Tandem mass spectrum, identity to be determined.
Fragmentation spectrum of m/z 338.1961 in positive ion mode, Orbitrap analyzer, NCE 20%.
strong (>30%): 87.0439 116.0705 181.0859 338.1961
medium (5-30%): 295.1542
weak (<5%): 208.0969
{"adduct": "[M+H]+", "formula": "C18H27NO5", "smiles": "O(C)c1cc(C2NCCC3(OCCO3)C2(C)C)cc(OC)c1OC", "name": "6,6-dimethyl-7-(3,4,5-trimethoxyphenyl)-1,4-dioxa-8-azaspiro[4.5]decane"}
